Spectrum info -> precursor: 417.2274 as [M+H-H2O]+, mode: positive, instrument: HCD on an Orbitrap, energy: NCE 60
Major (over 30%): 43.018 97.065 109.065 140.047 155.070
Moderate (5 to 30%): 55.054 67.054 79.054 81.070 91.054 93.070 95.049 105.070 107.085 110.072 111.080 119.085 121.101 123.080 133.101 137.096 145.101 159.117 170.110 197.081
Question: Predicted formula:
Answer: C24H34O7
Question: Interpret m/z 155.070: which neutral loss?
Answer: C16H22O3
Question: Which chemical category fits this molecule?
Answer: Lipids and lipid-like molecules > Fatty Acyls > Fatty alcohols
Question: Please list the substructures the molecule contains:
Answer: alcohol, methoxy, epoxide
Question: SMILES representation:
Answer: COc1c(C)c(C(C)(O)C(O)C(C)=CC(C)=CC2(C)OC(C)C3(C)OC23)oc(=O)c1C
Question: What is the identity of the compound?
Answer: Verrucosidinol
